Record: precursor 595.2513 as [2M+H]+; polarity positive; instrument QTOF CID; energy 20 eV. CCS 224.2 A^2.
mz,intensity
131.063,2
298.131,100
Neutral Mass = 297.1226
Formula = C15H15N5O2
Smiles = CN1CC(c2nc(Cc3c[nH]c4ncccc34)no2)CC1=O
